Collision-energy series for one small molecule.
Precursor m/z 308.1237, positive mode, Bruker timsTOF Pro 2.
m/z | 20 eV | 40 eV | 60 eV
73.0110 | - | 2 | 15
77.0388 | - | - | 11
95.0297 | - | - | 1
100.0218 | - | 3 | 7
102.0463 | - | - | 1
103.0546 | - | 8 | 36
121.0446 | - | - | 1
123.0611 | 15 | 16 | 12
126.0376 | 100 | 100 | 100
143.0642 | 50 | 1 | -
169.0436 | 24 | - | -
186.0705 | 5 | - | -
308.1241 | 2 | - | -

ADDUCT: [M+H]+
FRAGMENTS: 169.0436 C7H9N2OS+, 143.0642 C6H11N2S+, 126.0376 C6H8NS+, 123.0611 C8H8F+, 103.0546 C8H7+, 77.0388 C6H5+
FORMULA: C15H18FN3OS
SMILES: Cc1csc(C(C)NC(=O)NC(C)c2ccc(F)cc2)n1
